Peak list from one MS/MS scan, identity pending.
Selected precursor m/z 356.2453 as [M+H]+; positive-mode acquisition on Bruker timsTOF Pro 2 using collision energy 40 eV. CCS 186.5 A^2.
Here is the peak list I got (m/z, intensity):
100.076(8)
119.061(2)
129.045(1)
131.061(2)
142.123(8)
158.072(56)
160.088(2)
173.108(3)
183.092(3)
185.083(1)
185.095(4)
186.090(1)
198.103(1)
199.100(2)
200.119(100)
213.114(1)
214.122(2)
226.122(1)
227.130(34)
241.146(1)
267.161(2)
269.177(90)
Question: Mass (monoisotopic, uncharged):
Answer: 355.2372
Question: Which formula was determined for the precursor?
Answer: C20H30N5O+
Question: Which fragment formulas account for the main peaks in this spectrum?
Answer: 269.177 C16H21N4+; 227.130 C13H15N4+; 200.119 C12H14N3+; 183.092 C12H11N2+; 158.072 C9H8N3+; 142.123 C8H16NO+; 100.076 C5H10NO+
Question: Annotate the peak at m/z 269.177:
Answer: C16H21N4+
Question: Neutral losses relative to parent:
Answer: C4H9NO (morpholine) to 269.177
Question: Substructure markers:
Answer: 100.076 = methylene-morpholinium
Question: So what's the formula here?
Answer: C20H29N5O
Question: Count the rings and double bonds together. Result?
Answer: 9
Question: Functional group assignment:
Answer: tertiary amine; benzene ring; morpholine; pyrrolidine
Question: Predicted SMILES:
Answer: C(Nc1nc2ccccc2nc1N1CCCC1)C(C)CN1CCOCC1
